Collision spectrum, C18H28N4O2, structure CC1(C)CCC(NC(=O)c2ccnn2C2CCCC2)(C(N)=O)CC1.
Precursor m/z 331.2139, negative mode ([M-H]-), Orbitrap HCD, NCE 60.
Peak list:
{41.9981, 100} {67.0297, 90} {108.0815, 8} {152.1075, 2} {195.1134, 33} {245.1402, 10}.
